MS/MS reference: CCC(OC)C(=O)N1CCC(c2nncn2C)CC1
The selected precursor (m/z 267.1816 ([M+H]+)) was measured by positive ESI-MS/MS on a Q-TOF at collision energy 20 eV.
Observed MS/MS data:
mz,intensity,formula
73.0656,5,C4H9O+
124.1125,6,C8H14N+
167.1297,100,C8H15N4+
193.1090,12,C9H13N4O+
207.1611,14,C11H19N4+
235.1559,39,C12H19N4O+
249.1715,8,C13H21N4O+
267.1821,60,C13H23N4O2+
